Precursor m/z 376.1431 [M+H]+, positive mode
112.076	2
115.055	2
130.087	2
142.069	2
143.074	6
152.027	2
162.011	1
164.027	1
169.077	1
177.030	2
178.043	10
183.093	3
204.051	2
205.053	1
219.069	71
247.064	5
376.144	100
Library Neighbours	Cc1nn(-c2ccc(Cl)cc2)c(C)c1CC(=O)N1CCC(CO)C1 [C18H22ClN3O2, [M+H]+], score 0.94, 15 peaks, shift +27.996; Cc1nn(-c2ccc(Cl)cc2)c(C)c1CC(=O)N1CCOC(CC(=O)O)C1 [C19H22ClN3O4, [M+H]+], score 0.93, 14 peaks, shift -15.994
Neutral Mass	375.1350
Candidate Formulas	C19H22ClN3O3 (+2.3 ppm), C18H27Cl2NO3 (-2.6 ppm), C13H23ClN7O2P (+5.0 ppm), C14H31Cl2N3S2 (+5.8 ppm), C10H21F3N7O3P (-10.0 ppm); 100 CHNOPSFCl formulas within 10 ppm
Formula	C19H22ClN3O3
Fragments	247.064 C13H12ClN2O+, 219.069 C12H12ClN2+
Smiles	Cc1nn(-c2ccc(Cl)cc2)c(C)c1CC(=O)N1CCC(C(=O)O)CC1
Instrument	Bruker timsTOF Pro 2
Collision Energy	20/40/60 eV combined
Ccs	197.6
